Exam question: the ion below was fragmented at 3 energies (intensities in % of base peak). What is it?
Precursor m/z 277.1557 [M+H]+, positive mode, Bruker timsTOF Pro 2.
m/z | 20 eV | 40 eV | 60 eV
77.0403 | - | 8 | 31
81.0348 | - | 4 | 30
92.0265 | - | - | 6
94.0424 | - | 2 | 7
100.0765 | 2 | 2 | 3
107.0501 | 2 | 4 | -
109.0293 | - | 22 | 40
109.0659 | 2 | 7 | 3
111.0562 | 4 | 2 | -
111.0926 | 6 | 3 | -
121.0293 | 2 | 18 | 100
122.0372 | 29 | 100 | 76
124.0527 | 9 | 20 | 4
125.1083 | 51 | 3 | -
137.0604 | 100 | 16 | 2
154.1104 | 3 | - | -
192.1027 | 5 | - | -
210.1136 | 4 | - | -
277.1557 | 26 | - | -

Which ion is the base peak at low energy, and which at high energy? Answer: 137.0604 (C8H9O2+) and 121.0293 (C7H5O2+), respectively.
{"fragments": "137.0604 C8H9O2+, 125.1083 C7H13N2+, 124.0527 C7H8O2+, 122.0372 C7H6O2+, 121.0293 C7H5O2+, 109.0293 C6H5O2+, 81.0348 C5H5O+, 77.0403 C6H5+", "formula": "C15H20N2O3", "smiles": "CCN(CC(C)C#N)C(=O)COc1ccccc1OC", "name": "N-(2-cyano-2-methylethyl)-N-ethyl-2-(2-methoxyphenoxy)acetamide"}
